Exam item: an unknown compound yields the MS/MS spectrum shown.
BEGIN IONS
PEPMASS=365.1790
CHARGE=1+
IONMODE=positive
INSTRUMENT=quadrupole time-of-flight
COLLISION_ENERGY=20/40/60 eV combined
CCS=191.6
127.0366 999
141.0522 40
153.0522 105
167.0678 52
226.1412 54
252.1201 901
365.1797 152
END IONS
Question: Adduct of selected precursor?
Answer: [M+H]+
Question: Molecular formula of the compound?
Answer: C18H22F2N4O2
Question: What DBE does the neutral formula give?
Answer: 9
Question: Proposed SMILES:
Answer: c1(CCC2CCN(C(=O)NCc3noc(C)n3)CC2)ccc(F)cc1F
Question: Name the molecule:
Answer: 4-[2-(2,4-difluorophenyl)ethyl]-N-[(5-methyl-1,2,4-oxadiazol-3-yl)methyl]piperidine-1-carboxamide
